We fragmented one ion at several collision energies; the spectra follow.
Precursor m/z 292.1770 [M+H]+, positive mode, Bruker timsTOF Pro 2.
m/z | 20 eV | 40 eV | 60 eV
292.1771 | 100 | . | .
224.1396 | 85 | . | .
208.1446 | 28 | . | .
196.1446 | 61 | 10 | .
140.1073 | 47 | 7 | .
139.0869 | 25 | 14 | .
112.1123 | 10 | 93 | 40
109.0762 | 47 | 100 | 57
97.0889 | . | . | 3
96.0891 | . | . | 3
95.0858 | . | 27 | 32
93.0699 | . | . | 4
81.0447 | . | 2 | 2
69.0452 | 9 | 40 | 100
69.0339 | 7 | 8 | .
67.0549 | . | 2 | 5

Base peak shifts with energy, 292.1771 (C14H22N5O2+) first, then 69.0452 (C3H5N2+) at the top of the ramp.
Q: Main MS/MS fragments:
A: 224.1396 C11H18N3O2+; 208.1446 C11H18N3O+; 196.1446 C10H18N3O+; 140.1073 C8H14NO+; 139.0869 C7H11N2O+; 112.1123 C7H14N+; 109.0762 C6H9N2+; 69.0452 C3H5N2+
Q: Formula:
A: C14H21N5O2
Q: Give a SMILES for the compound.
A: Cc1noc(C(NC(=O)C(C)(C)n2cccn2)C(C)C)n1
